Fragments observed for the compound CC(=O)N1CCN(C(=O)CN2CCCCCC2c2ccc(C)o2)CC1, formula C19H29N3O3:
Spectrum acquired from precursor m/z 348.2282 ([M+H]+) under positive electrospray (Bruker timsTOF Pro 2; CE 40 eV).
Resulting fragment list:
mz,intensity,formula
79.0549,11,C6H7+
87.0923,21,C4H11N2+
95.0497,100,C6H7O+
96.0814,45,C6H10N+
105.0704,12,C8H9+
109.0655,12,C7H9O+
117.0704,19,C9H9+
119.0864,15,C9H11+
129.1027,24,C6H13N2O+
134.0972,19,C9H12N+
135.0811,22,C9H11O+
143.0863,18,C11H11+
150.1283,12,C10H16N+
161.0972,52,C11H13O+
163.1123,31,C11H15O+
192.1393,46,C12H18NO+
CCS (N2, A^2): 181.0
